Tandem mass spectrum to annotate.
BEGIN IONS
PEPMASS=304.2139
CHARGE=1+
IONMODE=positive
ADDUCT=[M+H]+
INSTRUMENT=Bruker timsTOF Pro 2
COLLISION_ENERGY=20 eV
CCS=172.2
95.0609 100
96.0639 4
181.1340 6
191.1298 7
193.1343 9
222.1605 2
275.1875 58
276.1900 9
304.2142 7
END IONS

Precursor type [M+H]+; M(neutral) = 304.2139 - 1.0073 = 303.2066 Da.
Candidates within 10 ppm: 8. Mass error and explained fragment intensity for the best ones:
C13H26FN5O2 -1.4 ppm, 84%
C16H25N5O +2.4 ppm, 93%
C14H30N3O2P -3.1 ppm, 88%
The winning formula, C16H25N5O, shows a +2.4 ppm deviation and RDBE 7.
Consistent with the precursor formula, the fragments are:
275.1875 C15H23N4O+, loss of CH3N
193.1343 C11H17N2O+, loss of C5H9N3
181.1340 C10H17N2O+, loss of C6H9N3
95.0609 C5H7N2+, loss of C11H19N3O
Bond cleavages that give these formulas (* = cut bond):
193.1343 *CC1CCCOC1c1ccnn1CC
181.1340 *C1CCCOC1c1ccnn1CC
Conclusion: {[(2R,3S)-2-(1-ethyl-1H-pyrazol-5-yl)oxan-3-yl]methyl}[(1-methyl-1H-pyrazol-4-yl)methyl]amine, C16H25N5O, CCn1nccc1C1OCCCC1CNCc1cnn(C)c1.
